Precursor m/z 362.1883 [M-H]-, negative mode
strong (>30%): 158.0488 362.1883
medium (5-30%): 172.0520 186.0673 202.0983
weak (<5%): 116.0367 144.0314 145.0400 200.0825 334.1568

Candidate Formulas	C16H30ClF4NO (+1.0 ppm), C22H25N3O2 (+2.5 ppm), C21H30ClNO2 (-2.6 ppm); 42 CHNOPSFCl formulas within 10 ppm
Formula	C22H25N3O2
Rdbe	12
Smiles	c1cc(CCCN(CC)Cc2nc3ccccc3c(=O)[nH]2)cc2c1OCC2
Instrument	Bruker timsTOF Pro 2
Collision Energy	40 eV
Ccs	190.2
